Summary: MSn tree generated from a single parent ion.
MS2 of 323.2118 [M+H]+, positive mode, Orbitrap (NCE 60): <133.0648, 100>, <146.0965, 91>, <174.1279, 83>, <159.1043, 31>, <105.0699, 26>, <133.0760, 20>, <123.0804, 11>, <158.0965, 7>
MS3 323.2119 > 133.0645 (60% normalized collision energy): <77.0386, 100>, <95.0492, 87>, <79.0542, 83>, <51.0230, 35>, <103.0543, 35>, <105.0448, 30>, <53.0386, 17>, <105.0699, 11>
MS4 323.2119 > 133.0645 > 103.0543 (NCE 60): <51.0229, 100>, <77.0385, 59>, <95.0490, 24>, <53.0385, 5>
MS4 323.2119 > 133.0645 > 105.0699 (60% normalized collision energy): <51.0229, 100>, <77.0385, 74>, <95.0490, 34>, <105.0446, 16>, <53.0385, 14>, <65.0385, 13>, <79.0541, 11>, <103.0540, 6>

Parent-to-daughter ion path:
C21H27N2O+ -(C12H18N2)-> C9H9O+ -(CH2O)-> C8H7+
C21H27N2O+ -(C12H18N2)-> C9H9O+ -(CO)-> C8H9+
formula: C21H26N2O
smiles: Cc1ccc(C(=O)NCCc2ccc3c(c2)CCCN3C)cc1C
